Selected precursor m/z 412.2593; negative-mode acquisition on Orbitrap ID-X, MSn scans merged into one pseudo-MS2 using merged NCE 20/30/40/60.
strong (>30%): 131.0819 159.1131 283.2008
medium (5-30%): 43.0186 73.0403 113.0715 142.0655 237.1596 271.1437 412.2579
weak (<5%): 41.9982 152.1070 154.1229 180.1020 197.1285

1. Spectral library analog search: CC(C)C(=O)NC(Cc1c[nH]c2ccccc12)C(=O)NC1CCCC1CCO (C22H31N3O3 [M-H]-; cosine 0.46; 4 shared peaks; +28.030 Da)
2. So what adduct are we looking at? [M-H]-
3. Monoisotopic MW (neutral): 413.2678
4. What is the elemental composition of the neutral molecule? C24H35N3O3
5. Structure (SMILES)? CCOCCCNC(=O)C(Cc1c[nH]c2ccccc12)NC(=O)C1CCC(C)CC1
6. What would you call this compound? N-(3-ETHOXYPROPYL)-3-(1H-INDOL-3-YL)-2-[(4-METHYLCYCLOHEXYL)FORMAMIDO]PROPANAMIDE
